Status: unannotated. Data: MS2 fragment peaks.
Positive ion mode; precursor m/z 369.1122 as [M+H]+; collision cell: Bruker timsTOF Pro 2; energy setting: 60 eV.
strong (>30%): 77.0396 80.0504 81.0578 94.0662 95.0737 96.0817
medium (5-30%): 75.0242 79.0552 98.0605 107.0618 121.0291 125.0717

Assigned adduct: [M+H]+. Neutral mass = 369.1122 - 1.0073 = 368.1049 Da.
The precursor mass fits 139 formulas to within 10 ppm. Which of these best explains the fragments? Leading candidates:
C12H17ClN10S +0.6 ppm, 100%
C14H14F2N6O4 +1.3 ppm, 100%
C16H20N2O6S +1.9 ppm, 100%
Fragments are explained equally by C16H20N2O6S and C12H17ClN10S; identified formula C16H20N2O6S (+1.9 ppm, RDBE 8).
Assigned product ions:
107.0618 C6H7N2+, loss of C10H14O6S
96.0817 C6H10N+, loss of C10H11NO6S
95.0737 C6H9N+, loss of C10H12NO6S
94.0662 C6H8N+, loss of C10H13NO6S
81.0578 C5H7N+, loss of C11H14NO6S
80.0504 C5H6N+, loss of C11H15NO6S
77.0396 C6H5+, loss of C10H16N2O6S; phenyl
Structure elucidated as CCC(NS(=O)(=O)c1ccc(C(=O)O)cc1OC)c1c(C)noc1C; its formula is C16H20N2O6S.
